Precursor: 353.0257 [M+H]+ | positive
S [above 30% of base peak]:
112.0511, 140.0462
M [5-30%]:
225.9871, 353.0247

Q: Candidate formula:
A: C13H13BrN4O3
Q: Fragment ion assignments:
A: 225.9871 C9H9BrNO+; 140.0462 C5H6N3O2+; 112.0511 C4H6N3O+
Q: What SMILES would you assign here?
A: Cn1cnn(CC(=O)N2CCOc3c(Br)cccc32)c1=O
Q: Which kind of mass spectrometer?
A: Bruker timsTOF Pro 2
Q: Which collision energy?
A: 20 eV
